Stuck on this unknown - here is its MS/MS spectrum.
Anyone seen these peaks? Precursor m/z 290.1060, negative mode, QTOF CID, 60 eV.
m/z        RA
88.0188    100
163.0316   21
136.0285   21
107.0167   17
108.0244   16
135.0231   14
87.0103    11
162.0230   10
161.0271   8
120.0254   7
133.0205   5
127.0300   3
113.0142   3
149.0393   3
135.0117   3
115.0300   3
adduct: [M-H]-
neutral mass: 291.1132
precursor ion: C13H13FN5O2-
fragments: 161.0271 C7H2FN4-
formula: C13H14FN5O2
rdbe: 9
groups: amide; benzene ring; pyrrolidine; aryl fluoride
smiles: O=C(NCC(=O)N1CCCC1)c1cc(F)cc2n[nH]nc12
